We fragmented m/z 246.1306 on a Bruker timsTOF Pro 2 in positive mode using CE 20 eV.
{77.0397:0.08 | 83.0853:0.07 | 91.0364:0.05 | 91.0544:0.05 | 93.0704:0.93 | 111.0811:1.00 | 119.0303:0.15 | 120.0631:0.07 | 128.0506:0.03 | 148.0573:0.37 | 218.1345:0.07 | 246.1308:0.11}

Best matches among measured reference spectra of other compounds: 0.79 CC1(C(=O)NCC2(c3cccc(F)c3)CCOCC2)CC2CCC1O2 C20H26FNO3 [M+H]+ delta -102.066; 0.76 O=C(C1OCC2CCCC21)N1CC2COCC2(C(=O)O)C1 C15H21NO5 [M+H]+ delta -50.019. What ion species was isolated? [M+H-H2O]+. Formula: C12H19F2NO3. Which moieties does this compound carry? carboxylic acid, amide. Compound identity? 2-{[(2,2-difluoro-1-methylcyclopropyl)formamido]methyl}-4-methylpentanoic acid. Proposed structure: CC(C)CC(CNC(=O)C1(C)CC1(F)F)C(=O)O.
